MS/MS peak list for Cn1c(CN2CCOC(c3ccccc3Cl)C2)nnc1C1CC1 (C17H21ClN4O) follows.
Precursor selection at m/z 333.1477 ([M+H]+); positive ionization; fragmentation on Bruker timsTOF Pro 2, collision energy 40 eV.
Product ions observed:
LARGE (>30%):
210.069 / 180.058
MEDIUM (5-30%):
144.081 / 139.032 / 125.016 / 124.088 / 130.066 / 145.089 / 151.032
SMALL (<5%):
103.055 / 136.087
